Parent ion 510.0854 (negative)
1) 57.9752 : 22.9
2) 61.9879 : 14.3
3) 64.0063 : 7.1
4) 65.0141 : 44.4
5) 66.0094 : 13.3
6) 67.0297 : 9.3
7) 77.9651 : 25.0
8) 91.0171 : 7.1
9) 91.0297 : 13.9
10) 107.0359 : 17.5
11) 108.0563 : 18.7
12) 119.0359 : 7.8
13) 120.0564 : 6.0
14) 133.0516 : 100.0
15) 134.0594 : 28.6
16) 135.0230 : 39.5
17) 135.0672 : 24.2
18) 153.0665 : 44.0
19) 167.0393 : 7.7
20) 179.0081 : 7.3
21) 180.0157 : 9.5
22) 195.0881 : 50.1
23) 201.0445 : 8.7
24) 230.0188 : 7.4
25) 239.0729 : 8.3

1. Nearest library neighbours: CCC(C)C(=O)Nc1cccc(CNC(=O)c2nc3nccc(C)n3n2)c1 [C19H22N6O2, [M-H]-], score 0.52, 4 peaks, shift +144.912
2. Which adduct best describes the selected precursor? [M+Cl]-
3. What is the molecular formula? C18H23F2N5O4S2
4. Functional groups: alcohol, sulfonamide, thioether, benzene ring, pyrimidine, aryl fluoride
5. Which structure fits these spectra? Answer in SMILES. c1ccc(CSc2nc(NC(C)C(O)CO)cc(NS(=O)(=O)N3CCC3)n2)c(F)c1F
6. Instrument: Orbitrap ID-X
7. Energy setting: NCE 60
